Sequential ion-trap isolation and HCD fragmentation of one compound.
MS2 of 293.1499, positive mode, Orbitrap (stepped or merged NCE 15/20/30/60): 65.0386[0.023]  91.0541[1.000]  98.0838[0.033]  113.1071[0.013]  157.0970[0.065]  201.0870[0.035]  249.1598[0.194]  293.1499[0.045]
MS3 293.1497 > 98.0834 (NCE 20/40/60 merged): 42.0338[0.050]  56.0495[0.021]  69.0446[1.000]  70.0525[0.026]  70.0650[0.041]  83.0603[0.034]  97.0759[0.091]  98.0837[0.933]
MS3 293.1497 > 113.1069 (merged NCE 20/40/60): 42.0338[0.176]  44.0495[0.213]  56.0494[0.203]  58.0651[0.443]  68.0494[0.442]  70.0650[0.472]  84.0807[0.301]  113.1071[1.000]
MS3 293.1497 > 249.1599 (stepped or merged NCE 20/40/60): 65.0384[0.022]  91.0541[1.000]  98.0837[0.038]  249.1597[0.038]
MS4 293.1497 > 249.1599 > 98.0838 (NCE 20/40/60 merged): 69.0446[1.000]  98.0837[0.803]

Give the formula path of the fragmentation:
C15H21N2O4+ -(C10H11O4)-> C5H10N2+
C15H21N2O4+ -(C9H8O4)-> C6H13N2+
C15H21N2O4+ -(CO2)-> C14H21N2O2+ -(C9H11O2)-> C5H10N2+
{"adduct": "[M+H]+", "formula": "C15H20N2O4", "smiles": "O=C(O)CN1CCCN(C(=O)OCc2ccccc2)CC1"}
